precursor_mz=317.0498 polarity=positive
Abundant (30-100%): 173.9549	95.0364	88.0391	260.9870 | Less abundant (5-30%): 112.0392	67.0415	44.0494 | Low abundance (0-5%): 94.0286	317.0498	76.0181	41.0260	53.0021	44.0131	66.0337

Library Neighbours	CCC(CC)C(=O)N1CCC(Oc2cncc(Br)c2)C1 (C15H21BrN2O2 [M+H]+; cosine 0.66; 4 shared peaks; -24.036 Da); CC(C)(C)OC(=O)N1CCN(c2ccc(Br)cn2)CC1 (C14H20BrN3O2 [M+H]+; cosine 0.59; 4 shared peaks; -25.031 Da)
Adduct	[M+H]+
Formula	C12H17BrN2O3
Precursor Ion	C12H18BrN2O3+
Fragments	260.9870 C8H10BrN2O3+; 173.9549 C5H5BrNO+; 112.0392 C5H6NO2+; 95.0364 C5H5NO+; 94.0286 C5H4NO+; 88.0391 C3H6NO2+; 67.0415 C4H5N+; 44.0494 C2H6N+
Neutral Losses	C4H8 (butene) to 260.9870
Rdbe	5
Smiles	c1ncc(OCCNC(=O)OC(C)(C)C)cc1Br
Instrument	Orbitrap ID-X, MSn scans merged into one pseudo-MS2
Collision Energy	NCE 15/20/40/60 merged
